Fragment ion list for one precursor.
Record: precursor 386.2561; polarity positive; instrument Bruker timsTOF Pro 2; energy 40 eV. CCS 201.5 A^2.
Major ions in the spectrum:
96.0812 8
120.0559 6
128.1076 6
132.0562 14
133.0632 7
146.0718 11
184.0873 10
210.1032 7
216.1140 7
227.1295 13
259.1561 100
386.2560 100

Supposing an [M+H]+ ion, M works out to 386.2561 - 1.0073 = 385.2488 Da.
Even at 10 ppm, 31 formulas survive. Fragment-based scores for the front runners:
C19H36N3O3P -1.6 ppm, 78%
C21H31N5O2 +2.7 ppm, 100%
C19H30F3N5 +9.1 ppm, 85%
The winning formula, C21H31N5O2, shows a +2.7 ppm deviation and RDBE 9.
Proposed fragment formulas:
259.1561 C14H19N4O+, loss of C7H13NO
227.1295 C13H15N4+, loss of C8H17NO2
210.1032 C13H12N3+, loss of C8H20N2O2
184.0873 C11H10N3+, loss of C10H22N2O2
132.0562 C7H6N3+, loss of C14H26N2O2
128.1076 C7H14NO+, loss of C14H18N4O
96.0812 C6H10N+, loss of C15H22N4O2
These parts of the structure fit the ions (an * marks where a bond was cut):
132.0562 *c1nc2cccnc2nc1*
Structure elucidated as COCC1CCN(c2nc3cccnc3nc2N2CCC(COC)CC2)CC1; its formula is C21H31N5O2.
